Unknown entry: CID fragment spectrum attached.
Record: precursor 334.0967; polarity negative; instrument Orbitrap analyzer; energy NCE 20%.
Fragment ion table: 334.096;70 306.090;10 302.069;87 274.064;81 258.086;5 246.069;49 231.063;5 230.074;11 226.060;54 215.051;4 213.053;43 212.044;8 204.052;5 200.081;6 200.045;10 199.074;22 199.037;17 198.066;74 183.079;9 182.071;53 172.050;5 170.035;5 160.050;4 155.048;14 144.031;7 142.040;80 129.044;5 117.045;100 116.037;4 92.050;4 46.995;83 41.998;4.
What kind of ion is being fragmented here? [M-H]-
Losses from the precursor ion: CH4O (methanol) to 302.069
Which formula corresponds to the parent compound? C14H17N5O3S
Into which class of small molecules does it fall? Amino acids, peptides, and analogues
Contained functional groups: ester; amide; methoxy; thioether; benzene ring
Can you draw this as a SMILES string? COC(=O)C(CCSC)NC(=O)c1cccc(-n2cnnn2)c1
